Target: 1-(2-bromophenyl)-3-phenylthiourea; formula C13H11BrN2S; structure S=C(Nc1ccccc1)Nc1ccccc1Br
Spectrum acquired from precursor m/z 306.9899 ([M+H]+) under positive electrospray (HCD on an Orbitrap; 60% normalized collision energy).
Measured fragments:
65.0382  9, 77.0382  15 C6H5+, 92.0491  33 C6H6N+, 93.0569  65 C6H7N+, 94.0647  91 C6H8N+, 105.0444  34, 109.0103  49, 135.0134  87 C7H5NS+, 136.0213  100 C7H6NS+, 171.9755  50 C6H7BrN+, 213.9323  21 C7H5BrNS+
